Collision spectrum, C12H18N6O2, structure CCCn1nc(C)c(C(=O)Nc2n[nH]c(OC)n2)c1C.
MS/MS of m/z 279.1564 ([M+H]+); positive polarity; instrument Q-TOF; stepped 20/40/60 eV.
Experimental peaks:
165.103 : 100 [C9H13N2O+] | 123.056 : 51 [C6H7N2O+] | 279.157 : 27 [C12H19N6O2+] | 122.048 : 10 | 95.061 : 8 [C5H7N2+] | 115.062 : 2 [C3H7N4O+]
CCS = 167.7
